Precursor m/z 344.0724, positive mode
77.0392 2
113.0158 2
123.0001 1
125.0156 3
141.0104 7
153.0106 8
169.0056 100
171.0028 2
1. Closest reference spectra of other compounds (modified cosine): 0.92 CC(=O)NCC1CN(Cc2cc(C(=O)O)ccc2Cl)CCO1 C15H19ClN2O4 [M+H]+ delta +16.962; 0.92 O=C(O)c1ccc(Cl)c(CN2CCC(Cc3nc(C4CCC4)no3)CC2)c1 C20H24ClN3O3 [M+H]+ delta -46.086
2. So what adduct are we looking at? [M+H]+
3. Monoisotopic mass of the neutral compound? 343.0645
4. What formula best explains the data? C15H18ClNO4S
5. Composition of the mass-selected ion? C15H19ClNO4S+
6. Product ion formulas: 169.0056 C8H6ClO2+, 153.0106 C8H6ClO+, 141.0104 C7H6ClO+, 125.0156 C7H6Cl+
7. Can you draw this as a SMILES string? C=CCN(Cc1cc(C(=O)O)ccc1Cl)C1CCS(=O)(=O)C1
8. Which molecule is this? 4-chloro-3-{[(1,1-dioxo-1lambda6-thiolan-3-yl)(prop-2-en-1-yl)amino]methyl}benzoic acid
9. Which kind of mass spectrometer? Bruker timsTOF Pro 2
10. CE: 40 eV
11. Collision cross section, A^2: 174.1
